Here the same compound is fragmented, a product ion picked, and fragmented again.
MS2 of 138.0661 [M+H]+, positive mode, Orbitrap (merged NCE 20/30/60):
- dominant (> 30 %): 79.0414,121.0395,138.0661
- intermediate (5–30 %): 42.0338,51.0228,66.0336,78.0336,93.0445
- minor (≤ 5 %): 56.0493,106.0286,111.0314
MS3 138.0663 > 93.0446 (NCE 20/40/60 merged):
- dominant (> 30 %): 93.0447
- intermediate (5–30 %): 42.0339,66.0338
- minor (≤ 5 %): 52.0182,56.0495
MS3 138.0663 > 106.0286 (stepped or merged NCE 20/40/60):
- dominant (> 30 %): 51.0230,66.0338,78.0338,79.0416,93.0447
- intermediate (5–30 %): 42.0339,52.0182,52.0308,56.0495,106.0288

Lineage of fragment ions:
C6H8N3O+ -(CH3NO)-> C5H5N2+
C6H8N3O+ -(H4N2)-> C6H4NO+
1. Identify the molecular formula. C6H7N3O
2. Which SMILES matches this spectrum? c1cnccc1C(=O)NN
3. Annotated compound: isoniazid
